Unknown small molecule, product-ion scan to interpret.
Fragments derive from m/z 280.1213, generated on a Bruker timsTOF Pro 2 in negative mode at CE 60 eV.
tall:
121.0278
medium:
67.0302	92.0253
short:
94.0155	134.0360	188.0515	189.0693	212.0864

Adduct [M-H]- -> M = 280.1213 + 1.0073 = 281.1286 Da
Accurate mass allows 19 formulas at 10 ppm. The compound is C15H15N5O (+3.3 ppm, 11 rings plus double bonds).
Consistent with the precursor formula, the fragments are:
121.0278 C5H3N3O-, loss of C10H11N2
92.0253 C4H2N3-, loss of C11H12N2O
67.0302 C3H3N2-, loss of C12H11N3O
Likely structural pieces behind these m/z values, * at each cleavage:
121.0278 *Cc1cc(NC(*)=O)[nH]n1
92.0253 *Cc1cc(N*)[nH]n1
67.0302 *c1cc[nH]n1
This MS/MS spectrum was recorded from O=C(Nc1cc(CCc2ccccc2)n[nH]1)c1cc[nH]n1, which has the formula C15H15N5O.
